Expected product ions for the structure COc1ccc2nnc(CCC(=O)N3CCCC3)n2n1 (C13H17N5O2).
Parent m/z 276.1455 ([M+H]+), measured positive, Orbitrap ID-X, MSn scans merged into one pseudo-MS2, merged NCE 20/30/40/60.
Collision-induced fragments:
63.0228(6) | 64.0307(7) | 69.0334(5) [C4H5O+] | 92.0256(9) [C6H4O+] | 163.0615(80) [C7H7N4O+] | 177.0772(7) [C8H9N4O+] | 205.0722(100) [C9H9N4O2+] | 276.1464(22) [C13H18N5O2+]
